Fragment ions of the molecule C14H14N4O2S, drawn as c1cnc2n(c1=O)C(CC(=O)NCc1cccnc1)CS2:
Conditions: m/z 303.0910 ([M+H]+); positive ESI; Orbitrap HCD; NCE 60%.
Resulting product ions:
**BIG PEAKS (above 30% of base peak)** 92.0495; 108.0445
**MID-SIZE PEAKS (5-30%)** 65.0386; 68.0130; 80.0495; 167.0276; 175.0870
**SMALL PEAKS (below 5%)** 93.0573; 107.0604; 109.0761; 110.0601; 195.0227
